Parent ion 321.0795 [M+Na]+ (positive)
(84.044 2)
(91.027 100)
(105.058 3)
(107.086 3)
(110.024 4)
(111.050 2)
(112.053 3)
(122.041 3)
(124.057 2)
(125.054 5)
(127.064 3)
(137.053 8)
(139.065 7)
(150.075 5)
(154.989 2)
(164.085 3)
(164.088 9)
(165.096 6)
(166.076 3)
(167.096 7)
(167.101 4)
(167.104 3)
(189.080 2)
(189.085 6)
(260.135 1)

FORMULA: C12H15FN4O2S
FRAGMENTS: 189.085 C8H14FN2S+, 91.027 C3H4N2Na+
SMILES: CCCNc1cccc(F)c1NS(=O)(=O)c1c[nH]cn1
NAME: N-[2-fluoro-6-(propylamino)phenyl]-1H-imidazole-4-sulfonamide
INSTRUMENT: Bruker timsTOF Pro 2
COLLISION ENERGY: 40 eV
CCS: 167.9
